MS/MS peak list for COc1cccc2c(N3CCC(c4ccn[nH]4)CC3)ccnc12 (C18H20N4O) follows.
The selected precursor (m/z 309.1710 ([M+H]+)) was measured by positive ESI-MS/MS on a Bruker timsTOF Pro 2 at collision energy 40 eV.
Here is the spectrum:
ms2 <- data.frame(mz = c(95.0608, 135.0923, 145.0527, 150.1031, 160.0663, 172.0637, 185.0713, 187.0869, 199.0868, 200.0945, 225.0928, 238.0986, 265.1089, 279.1248, 293.1398, 294.1478, 309.1717),
  intensity = c(0.105, 0.108, 0.387, 0.105, 0.343, 0.112, 0.513, 0.392, 0.431, 0.274, 0.124, 0.275, 0.115, 0.160, 0.276, 0.393, 1.000))
Ion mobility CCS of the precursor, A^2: 173.9
